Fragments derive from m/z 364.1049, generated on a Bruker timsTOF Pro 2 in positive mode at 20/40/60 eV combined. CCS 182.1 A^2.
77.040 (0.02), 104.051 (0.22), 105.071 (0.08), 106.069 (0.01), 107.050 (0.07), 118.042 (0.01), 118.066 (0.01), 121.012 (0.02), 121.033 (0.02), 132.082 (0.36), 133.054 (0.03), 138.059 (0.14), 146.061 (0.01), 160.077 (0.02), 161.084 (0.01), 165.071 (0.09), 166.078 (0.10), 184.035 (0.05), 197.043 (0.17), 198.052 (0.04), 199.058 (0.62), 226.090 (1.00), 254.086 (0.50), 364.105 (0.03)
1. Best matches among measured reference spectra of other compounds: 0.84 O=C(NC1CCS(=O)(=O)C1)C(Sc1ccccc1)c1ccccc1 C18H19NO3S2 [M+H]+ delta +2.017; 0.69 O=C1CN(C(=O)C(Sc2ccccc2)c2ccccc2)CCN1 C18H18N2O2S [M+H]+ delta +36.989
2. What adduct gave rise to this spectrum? [M+H]+
3. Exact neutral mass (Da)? 363.0963
4. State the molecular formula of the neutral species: C18H21NO3S2
5. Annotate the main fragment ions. 254.086 C12H16NO3S+; 226.090 C11H16NO2S+; 199.058 C13H11S+
6. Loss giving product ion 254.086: C6H6S
7. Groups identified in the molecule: amide, sulfone, thioether, benzene ring
8. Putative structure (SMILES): CCS(=O)(=O)CCNC(=O)C(Sc1ccccc1)c1ccccc1
